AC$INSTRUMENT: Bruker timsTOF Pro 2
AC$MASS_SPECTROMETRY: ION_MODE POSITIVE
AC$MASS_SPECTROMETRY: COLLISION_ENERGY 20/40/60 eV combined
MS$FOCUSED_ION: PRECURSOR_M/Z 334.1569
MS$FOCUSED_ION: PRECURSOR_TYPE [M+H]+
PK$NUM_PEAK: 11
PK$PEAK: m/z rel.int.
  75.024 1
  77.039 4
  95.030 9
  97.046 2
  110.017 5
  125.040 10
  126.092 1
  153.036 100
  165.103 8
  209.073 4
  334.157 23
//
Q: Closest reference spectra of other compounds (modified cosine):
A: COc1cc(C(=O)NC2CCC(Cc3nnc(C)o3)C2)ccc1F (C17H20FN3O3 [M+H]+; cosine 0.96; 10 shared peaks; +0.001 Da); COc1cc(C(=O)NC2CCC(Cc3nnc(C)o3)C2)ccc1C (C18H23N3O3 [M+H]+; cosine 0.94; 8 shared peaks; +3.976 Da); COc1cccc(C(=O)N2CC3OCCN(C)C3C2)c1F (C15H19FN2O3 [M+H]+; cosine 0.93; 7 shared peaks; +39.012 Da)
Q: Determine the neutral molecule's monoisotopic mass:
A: 333.1489
Q: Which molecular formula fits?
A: C17H20FN3O3
Q: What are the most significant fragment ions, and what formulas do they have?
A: 153.036 C8H6FO2+; 125.040 C7H6FO+; 95.030 C6H4F+
Q: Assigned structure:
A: COc1ccc(C(=O)NC2CCC(Cc3nnc(C)o3)C2)cc1F
